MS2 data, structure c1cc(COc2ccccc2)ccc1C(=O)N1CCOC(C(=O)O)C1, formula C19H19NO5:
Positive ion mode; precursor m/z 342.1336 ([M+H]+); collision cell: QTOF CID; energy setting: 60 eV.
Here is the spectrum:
ABUNDANT, >30% | 90.047 / 118.042 / 89.039
LOW ABUNDANCE, <5% | 155.085
CCS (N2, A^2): 261.3
